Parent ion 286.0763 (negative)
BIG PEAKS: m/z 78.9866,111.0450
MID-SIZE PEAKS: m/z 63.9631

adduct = [M-H]-
neutral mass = 287.0827
candidate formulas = C7H12F3N5O4 (-2.0 ppm), C12H17NO5S (+2.9 ppm), C9H15F2NO7 (+6.7 ppm), C8H11ClFN9 (+9.0 ppm); 34 CHNOPSFCl formulas within 10 ppm
formula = C12H17NO5S
smiles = COCc1ccc(C(=O)NC2(C)CCS(=O)(=O)C2)o1
instrument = Bruker timsTOF Pro 2
collision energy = 40 eV
ccs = 168.2
